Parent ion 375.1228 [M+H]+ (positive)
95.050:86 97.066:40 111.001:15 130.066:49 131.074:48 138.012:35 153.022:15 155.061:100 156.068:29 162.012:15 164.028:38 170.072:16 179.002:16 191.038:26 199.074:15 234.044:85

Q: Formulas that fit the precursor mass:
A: C15H22N2O7S (+2.0 ppm), C18H19ClN4O3 (+2.6 ppm), C10H16FN10O3P (+7.1 ppm), C11H15F5N6O3 (+7.9 ppm), C12H24ClFN4O4S (-9.5 ppm); 131 CHNOPSFCl formulas within 10 ppm
Q: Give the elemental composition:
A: C18H19ClN4O3
Q: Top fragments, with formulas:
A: 234.044 C11H9ClN3O+, 97.066 C6H9O+, 95.050 C6H7O+
Q: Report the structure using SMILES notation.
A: COCC(NC(=O)Nc1nn(-c2ccccc2Cl)cc1C)c1ccco1
Q: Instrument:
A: Bruker timsTOF Pro 2
Q: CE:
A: 60 eV
Q: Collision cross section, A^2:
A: 188.7
